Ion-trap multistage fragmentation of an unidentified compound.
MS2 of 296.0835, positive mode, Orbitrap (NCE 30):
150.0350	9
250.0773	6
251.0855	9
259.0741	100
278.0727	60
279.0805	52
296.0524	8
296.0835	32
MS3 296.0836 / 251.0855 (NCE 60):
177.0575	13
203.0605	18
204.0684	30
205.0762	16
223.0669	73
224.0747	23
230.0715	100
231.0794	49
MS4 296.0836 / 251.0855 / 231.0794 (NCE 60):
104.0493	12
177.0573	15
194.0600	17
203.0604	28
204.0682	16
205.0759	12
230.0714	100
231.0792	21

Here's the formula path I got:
C16H11FN3O2+, minus CHO2 gives C15H10FN3+, minus FH gives C15H9N3+
Question: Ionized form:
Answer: [M+H]+
Question: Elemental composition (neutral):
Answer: C16H10FN3O2
Question: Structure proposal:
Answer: O=Nc1c(-c2c(O)[nH]c3ccc(F)cc23)[nH]c2ccccc12
Question: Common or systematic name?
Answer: 5'-fluoroindirubinoxime
